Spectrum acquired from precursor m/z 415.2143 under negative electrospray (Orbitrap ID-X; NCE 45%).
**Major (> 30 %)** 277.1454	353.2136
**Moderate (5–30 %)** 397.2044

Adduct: [M-H]-
Candidate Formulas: C16H37ClN4O4S (-2.0 ppm), C24H32O6 (+4.1 ppm), C16H35Cl2FN6O (-4.2 ppm); 50 CHNOPSFCl formulas within 5 ppm
Formula: C24H32O6
Fragments: 397.2044 C24H29O5-; 353.2136 C23H29O3-; 277.1454 C16H21O4-
Neutral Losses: H2O (water) to 397.2044
Class: Lipids and lipid-like molecules / Steroids and steroid derivatives
Np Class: Terpenoids / Steroids / Bufadienolides
Smiles: CC12CCC(O)CC1CCC1C2C(=O)C(O)C2(C)C(c3ccc(=O)oc3)CCC12O
Reported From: Bufo gargarizans, Bufo bufo
